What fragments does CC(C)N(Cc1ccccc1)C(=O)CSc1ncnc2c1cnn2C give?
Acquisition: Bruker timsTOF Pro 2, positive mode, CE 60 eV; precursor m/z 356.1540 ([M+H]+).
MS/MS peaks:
91.0544  32 C7H7+
120.0559  4
133.0513  100 C6H5N4+
139.0201  8
150.0125  3 C6H4N3S+
152.0279  5
179.0391  55 C7H7N4S+
181.0355  4
CCS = 184.8
